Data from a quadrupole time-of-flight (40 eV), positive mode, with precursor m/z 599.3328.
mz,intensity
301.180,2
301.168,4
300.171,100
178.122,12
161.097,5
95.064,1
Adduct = [2M+H]+
Formula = C17H21N3O2
Fragments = 300.171 C17H22N3O2+, 178.122 C11H16NO+, 161.097 C11H13O+
Smiles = COc1ccccc1C1CCN(C(=O)Cc2cnn(C)c2)C1
Name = 1-[3-(2-methoxyphenyl)pyrrolidin-1-yl]-2-(1-methyl-1H-pyrazol-4-yl)ethan-1-one
